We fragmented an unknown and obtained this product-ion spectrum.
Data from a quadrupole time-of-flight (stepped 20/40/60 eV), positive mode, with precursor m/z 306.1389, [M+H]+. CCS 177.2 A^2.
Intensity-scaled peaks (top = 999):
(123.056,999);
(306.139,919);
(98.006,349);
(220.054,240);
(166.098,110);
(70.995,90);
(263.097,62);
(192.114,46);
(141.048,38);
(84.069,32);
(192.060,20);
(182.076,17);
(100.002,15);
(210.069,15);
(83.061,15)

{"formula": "C14H19N5OS", "smiles": "Cc1cc(C(=O)N2CCN(Cc3cscn3)CC2)n(C)n1"}
